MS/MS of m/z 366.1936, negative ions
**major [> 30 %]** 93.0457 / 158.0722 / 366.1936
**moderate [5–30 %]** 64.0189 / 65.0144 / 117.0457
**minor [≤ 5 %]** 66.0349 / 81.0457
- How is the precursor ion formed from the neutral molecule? [M-H]-
- Formula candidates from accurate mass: C20H25N5O2 (+0.1 ppm), C17H29ClF3N3 (+1.8 ppm), C17H26FN5O3 (-3.0 ppm), C18H30N3O3P (-4.4 ppm); 18 CHNOPSFCl formulas within 5 ppm
- Deduce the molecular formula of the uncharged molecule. C20H25N5O2
- Connectivity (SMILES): Cc1c(C(=O)NC2CCN(C(=O)C3CC3)CC2C)cnn1-c1ccncc1
- Instrument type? Orbitrap ID-X, MSn scans merged into one pseudo-MS2
- Energy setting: stepped or merged NCE 20/30/40/60
